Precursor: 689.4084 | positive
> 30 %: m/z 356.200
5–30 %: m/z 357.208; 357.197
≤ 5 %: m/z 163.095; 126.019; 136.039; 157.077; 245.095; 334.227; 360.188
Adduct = [2M+Na]+
Formula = C20H28FNO2
Rdbe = 7
Groups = amide, alcohol, benzene ring, aryl fluoride
Smiles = O=C(NCC1CCCC(CO)C1)C1(c2ccccc2F)CCCC1
Instrument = Bruker timsTOF Pro 2
Collision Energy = 60 eV
Ccs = 256.6
